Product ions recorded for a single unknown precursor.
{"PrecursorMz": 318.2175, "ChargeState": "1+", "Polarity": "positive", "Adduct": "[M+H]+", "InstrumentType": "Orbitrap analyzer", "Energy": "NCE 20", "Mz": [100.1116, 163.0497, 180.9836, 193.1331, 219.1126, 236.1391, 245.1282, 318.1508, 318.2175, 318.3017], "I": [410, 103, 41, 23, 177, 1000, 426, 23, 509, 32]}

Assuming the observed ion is [M+H]+, M is 318.2175 - 1.0073 = 317.2102 Da.
Against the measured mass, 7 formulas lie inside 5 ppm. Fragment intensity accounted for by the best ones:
C18H27N3O2 -0.3 ppm, 98%
C8H25F2N9O2 +0.9 ppm, 48%
C13H28ClN7 +2.4 ppm, 90%
C11H27N9S -2.5 ppm, 92%
C11H24FN9O +4.5 ppm, 20%
The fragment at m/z 163.0497 argues against C11H27N9S, since only C18H27N3O2 gives a fit, namely C8H7N2O2+.
Given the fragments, C18H27N3O2 is the most plausible formula (-0.3 ppm; RDBE 7).
Here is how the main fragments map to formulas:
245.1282 C14H17N2O2+, loss of C4H11N
236.1391 C12H18N3O2+, loss of C6H10
219.1126 C12H15N2O2+, loss of C6H13N
163.0497 C8H7N2O2+, loss of C10H21N
100.1116 C6H14N+, loss of C12H14N2O2
For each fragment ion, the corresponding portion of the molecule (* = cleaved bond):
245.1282 *C(=O)c1cccc(NC(=O)NC2CCCCC2)c1
236.1391 *NC(=O)Nc1cccc(C(=O)NCCCC)c1
219.1126 *C(=O)Nc1cccc(C(=O)NCCCC)c1
100.1116 *NC1CCCCC1
ID: CCCCNC(=O)c1cccc(NC(=O)NC2CCCCC2)c1  FORMULA: C18H27N3O2
